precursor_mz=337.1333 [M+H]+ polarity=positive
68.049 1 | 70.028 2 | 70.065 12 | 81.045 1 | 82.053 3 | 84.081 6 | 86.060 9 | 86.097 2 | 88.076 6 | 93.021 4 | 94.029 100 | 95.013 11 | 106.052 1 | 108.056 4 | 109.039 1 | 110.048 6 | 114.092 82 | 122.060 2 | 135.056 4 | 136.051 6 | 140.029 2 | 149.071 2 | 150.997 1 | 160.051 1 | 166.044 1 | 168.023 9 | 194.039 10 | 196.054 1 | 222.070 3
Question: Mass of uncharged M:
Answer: 336.1256
Question: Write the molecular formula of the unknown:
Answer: C15H20N4O3S
Question: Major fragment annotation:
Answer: 194.039 C8H8N3OS+, 114.092 C6H12NO+, 95.013 C5H3O2+, 94.029 C5H4NO+, 70.065 C4H8N+
Question: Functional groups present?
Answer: amide; thioether; morpholine; furan
Question: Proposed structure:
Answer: CCn1c(SC(C)C(=O)N2CCOCC2)nnc1-c1ccco1
Question: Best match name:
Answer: 2-{[4-ethyl-5-(furan-2-yl)-4H-1,2,4-triazol-3-yl]sulfanyl}-1-(morpholin-4-yl)propan-1-one
Question: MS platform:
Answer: Bruker timsTOF Pro 2
Question: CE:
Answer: 60 eV
Question: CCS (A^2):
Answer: 177.1
